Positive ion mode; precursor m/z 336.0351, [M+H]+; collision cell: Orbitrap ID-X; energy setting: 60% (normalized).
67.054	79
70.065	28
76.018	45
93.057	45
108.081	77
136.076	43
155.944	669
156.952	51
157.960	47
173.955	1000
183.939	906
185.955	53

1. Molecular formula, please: C14H14BrN3O2
2. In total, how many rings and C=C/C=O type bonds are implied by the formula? 9
3. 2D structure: Cc1cc(C2CCCN2C(=O)c2cncc(Br)c2)on1
4. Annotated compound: 3-bromo-5-[2-(3-methyl-1,2-oxazol-5-yl)pyrrolidine-1-carbonyl]pyridine
